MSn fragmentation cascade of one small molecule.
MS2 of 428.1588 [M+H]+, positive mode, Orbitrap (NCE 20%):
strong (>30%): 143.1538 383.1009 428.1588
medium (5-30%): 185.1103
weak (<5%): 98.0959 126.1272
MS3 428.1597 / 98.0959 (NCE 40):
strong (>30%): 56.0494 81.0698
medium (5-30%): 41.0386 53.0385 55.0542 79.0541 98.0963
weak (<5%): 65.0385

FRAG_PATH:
C18H24F6N3S+, minus C12H12F6N2S gives C6H12N+
- What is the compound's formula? C18H23F6N3S
- Give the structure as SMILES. CN(C)C1CCCCC1NC(=S)NCc1cc(C(F)(F)F)cc(C(F)(F)F)c1
- Common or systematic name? 1-(3,5-Bis(trifluoromethyl)benzyl)-3-((1S,2S)-2-(dimethylamino)cyclohexyl)thiourea
